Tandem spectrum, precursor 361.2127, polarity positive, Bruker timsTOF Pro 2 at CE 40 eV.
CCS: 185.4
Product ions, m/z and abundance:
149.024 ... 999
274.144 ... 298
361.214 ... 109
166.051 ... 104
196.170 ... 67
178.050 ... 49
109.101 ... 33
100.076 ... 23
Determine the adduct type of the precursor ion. [M+H]+. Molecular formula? C20H28N2O4. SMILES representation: O=C(NCC1(CN2CCOCC2)CCCCC1)c1cccc2c1OCO2.
